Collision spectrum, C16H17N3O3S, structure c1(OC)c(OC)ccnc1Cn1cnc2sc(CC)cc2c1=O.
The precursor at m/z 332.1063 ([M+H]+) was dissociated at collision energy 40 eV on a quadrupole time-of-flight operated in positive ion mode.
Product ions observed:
BEGIN PEAKS
MZ 65.040; rel 0.02
MZ 92.050; rel 1.00; ann C6H6N+
MZ 122.061; rel 0.20; ann C7H8NO+
MZ 137.048; rel 0.03; ann C7H7NO2+
MZ 152.071; rel 0.11; ann C8H10NO2+
END PEAKS
Collision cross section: 178.2
